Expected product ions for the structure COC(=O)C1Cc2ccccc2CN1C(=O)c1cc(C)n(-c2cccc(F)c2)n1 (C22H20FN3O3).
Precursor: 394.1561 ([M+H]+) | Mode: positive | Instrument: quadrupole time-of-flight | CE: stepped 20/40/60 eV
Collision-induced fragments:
Peak	ProductMz	RA
1	134.0407	0.033
2	148.0565	0.033
3	160.0438	0.157
4	203.0623	1.000
5	334.1358	0.238
6	362.1305	0.038
7	394.1572	0.132
CCS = 195.1
